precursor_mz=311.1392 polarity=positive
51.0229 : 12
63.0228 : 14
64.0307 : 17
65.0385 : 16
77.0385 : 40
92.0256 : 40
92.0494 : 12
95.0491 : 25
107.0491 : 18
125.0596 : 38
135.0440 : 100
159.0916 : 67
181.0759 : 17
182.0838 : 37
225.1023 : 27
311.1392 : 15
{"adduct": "[M+H]+", "neutral_mass": "310.1317", "formula": "C18H18N2O3", "diagnostic_ions": "135.0440 = methylenedioxybenzyl or methoxybenzoyl; 77.0385 = phenyl", "rdbe": "11", "groups": "amide, lactam, methoxy, benzene ring", "smiles": "COc1cccc(C(=O)N2c3ccccc3NC(=O)CC2C)c1", "instrument": "Orbitrap ID-X, MSn scans merged into one pseudo-MS2", "collision_energy": "stepped or merged NCE 15/20/40/60"}
